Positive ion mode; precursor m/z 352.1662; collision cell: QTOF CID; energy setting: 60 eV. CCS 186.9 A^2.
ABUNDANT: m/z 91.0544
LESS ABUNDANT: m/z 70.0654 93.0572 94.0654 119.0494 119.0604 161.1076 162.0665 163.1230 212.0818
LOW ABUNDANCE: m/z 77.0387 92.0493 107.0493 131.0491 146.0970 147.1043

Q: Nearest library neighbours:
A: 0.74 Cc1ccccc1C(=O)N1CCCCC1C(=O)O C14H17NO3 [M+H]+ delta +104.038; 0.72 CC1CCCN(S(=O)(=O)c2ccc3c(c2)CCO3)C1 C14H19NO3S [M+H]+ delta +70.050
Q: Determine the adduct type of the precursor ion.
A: [M+H]+
Q: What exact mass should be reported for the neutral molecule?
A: 351.1583
Q: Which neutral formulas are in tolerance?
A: C11H23FN7O3P (+1.5 ppm), C20H21N3O3 (+1.8 ppm), C10H22FN9O2S (-3.4 ppm), C14H22N7O2P (+4.7 ppm); 53 CHNOPSFCl formulas within 10 ppm
Q: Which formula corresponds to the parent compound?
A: C20H21N3O3
Q: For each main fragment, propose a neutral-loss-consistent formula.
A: 212.0818 C12H10N3O+; 163.1230 C10H15N2+; 162.0665 C8H8N3O+; 161.1076 C10H13N2+; 119.0604 C7H7N2+; 119.0494 C8H7O+; 93.0572 C6H7N+; 91.0544 C7H7+
Q: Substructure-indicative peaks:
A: 91.0544 = benzyl/tropylium, 70.0654 = pyrrolinium (proline/pyrrolidine immonium)
Q: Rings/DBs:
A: 12
Q: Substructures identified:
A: amide, aniline nitrogen, benzene ring, pyrrolidine
Q: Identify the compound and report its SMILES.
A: NC(=O)c1ccc(N2CCCC2)c(NC(=O)C2Cc3ccccc3O2)c1
